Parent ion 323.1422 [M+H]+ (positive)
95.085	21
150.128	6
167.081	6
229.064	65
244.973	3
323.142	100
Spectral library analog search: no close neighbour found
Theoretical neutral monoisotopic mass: 322.1351
Which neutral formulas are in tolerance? C14H24F2N2S2 (+0.1 ppm), C16H22N2O3S (-0.6 ppm), C18H23ClO3 (+4.2 ppm), C11H17F3N6O2 (-4.9 ppm); 23 CHNOPSFCl formulas within 5 ppm
What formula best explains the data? C16H22N2O3S
Major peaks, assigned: 229.064 C9H13N2O3S+, 95.085 C7H11+
SMILES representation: CN(c1ccc(C(=O)NC2CC3CCC2C3)cc1)S(C)(=O)=O
MS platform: Orbitrap ID-X
Energy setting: NCE 20
